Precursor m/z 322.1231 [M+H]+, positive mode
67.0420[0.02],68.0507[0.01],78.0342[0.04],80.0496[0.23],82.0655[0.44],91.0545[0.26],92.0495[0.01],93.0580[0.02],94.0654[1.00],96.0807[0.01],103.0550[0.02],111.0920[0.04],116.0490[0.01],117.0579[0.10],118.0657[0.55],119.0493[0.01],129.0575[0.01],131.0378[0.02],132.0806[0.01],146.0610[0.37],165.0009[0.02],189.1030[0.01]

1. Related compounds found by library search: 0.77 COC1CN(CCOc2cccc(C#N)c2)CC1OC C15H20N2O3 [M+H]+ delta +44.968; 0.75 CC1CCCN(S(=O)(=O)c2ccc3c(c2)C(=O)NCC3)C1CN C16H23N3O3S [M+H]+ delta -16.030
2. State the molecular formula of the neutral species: C15H19N3O3S
3. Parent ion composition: C15H20N3O3S+
4. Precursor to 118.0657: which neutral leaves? C7H12N2O3S
5. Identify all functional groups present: lactam; secondary amine; sulfonamide; benzene ring; pyrrolidine
6. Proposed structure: O=C1NCCc2ccc(S(=O)(=O)N3CC4CNCC4C3)cc21
7. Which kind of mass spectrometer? Bruker timsTOF Pro 2
8. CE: 60 eV
9. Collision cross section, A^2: 174.8
